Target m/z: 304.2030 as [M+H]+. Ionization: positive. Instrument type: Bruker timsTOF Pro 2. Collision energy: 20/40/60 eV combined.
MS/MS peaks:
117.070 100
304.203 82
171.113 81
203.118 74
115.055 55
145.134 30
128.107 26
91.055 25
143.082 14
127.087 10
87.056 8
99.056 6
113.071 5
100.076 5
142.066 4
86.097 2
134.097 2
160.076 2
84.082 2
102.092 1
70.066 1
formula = C17H25N3O2
smiles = O1CCCN(CCNC(=O)NCC2Cc3ccccc32)CC1
